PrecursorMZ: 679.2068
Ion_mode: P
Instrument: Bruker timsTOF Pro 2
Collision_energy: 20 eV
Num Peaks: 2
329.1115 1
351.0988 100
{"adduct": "[2M+Na]+", "neutral_mass": "328.1093", "formula": "C14H20N2O5S"}
